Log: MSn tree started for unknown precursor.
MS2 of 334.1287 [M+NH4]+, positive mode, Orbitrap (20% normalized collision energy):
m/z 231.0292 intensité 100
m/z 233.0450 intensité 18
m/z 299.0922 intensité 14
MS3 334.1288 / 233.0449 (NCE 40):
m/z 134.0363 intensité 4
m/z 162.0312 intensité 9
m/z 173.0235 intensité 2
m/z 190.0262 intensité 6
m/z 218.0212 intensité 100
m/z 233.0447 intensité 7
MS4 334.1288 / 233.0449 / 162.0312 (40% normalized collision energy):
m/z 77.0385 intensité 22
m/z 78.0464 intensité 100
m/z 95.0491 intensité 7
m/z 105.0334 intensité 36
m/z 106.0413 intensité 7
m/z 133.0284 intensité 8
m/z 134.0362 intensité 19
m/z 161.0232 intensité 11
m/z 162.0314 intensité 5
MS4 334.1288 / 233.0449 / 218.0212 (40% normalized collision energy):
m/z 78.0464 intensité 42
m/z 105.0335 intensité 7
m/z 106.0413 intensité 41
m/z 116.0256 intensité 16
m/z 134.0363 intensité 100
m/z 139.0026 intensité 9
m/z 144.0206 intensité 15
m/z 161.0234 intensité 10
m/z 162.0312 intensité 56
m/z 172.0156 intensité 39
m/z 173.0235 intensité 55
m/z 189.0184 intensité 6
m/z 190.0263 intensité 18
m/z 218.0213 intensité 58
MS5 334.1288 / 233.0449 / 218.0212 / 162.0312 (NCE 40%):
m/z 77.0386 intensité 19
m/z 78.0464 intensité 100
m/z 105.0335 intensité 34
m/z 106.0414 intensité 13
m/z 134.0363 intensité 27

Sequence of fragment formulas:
C17H20NO6+, minus C5H11NO gives C12H9O5+, minus CH3 gives C11H6O5+, minus C2O2 gives C9H6O3+
- Formula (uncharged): C17H16O6
- Anyone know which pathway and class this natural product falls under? Shikimates and Phenylpropanoids; Coumarins; Furocoumarins
- 2D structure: c12oc(=O)ccc1c(OCC(O)C(=C)C)c1ccoc1c2OC
- Proposed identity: Apaensin
